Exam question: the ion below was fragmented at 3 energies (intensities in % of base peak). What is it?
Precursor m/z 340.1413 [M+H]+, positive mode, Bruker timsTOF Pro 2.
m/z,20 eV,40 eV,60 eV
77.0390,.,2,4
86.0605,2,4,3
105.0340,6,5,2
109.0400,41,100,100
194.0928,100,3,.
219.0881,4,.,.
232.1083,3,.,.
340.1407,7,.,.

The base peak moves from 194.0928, C9H12N3O2+, at the lowest energy to 109.0400, C5H5N2O+, at the highest.
{"fragments": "194.0928 C9H12N3O2+; 109.0400 C5H5N2O+", "formula": "C17H17N5O3", "smiles": "Cc1cc(C(=O)N2CCOCC2c2noc(-c3ccccc3)n2)[nH]n1"}
